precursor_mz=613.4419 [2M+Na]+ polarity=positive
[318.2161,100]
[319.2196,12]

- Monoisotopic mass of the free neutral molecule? 295.2260
- Identify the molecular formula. C16H29N3O2
- Which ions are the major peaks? 318.2161 C16H29N3NaO2+
- Instrument: Bruker timsTOF Pro 2
- Which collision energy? 20/40/60 eV combined
- Collision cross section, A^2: 249.0
